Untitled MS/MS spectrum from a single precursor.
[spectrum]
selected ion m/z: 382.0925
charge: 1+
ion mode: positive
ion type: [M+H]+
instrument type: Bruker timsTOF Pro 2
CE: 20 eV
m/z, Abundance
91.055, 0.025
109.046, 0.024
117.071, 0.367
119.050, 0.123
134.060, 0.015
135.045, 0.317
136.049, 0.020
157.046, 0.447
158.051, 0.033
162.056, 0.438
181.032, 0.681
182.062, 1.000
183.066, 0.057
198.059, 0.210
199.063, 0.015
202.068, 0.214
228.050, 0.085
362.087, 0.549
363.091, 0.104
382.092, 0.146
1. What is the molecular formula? C18H17F2NO4S
2. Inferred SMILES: O=C(Cc1ccccc1OC(F)F)NC1CS(=O)(=O)Cc2ccccc21
3. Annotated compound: 2-[2-(difluoromethoxy)phenyl]-N-(2,2-dioxo-3,4-dihydro-1H-2lambda6-benzothiopyran-4-yl)acetamide
